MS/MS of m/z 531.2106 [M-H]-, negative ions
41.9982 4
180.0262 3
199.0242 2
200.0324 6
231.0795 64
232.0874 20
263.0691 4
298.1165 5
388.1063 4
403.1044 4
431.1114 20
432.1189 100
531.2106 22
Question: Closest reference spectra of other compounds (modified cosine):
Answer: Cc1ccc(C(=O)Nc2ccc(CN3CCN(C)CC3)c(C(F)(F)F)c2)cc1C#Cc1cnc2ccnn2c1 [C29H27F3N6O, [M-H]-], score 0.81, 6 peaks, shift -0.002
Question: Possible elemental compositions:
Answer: C18H38ClN6O8P (+0.3 ppm), C24H40Cl2F2O6 (+1.6 ppm), C31H33FN2O3S (-3.2 ppm), C29H27F3N6O (-3.7 ppm), C19H33N8O8P (+3.7 ppm); 206 CHNOPSFCl formulas within 5 ppm
Question: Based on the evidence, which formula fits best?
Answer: C29H27F3N6O
Question: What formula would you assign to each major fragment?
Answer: 263.0691 C15H10F3O-; 232.0874 C15H10N3-; 200.0324 C9H5F3NO-; 180.0262 C9H4F2NO-; 41.9982 CNO-
Question: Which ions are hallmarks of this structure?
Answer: 41.9982 = cyanate
Question: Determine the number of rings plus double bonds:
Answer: 18
Question: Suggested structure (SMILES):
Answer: Cc1ccc(C(=O)Nc2ccc(CN3CCN(C)CC3)c(C(F)(F)F)c2)cc1C#Cc1cnc2[nH]ncc2c1
Question: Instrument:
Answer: Orbitrap ID-X
Question: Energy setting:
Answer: NCE 45%
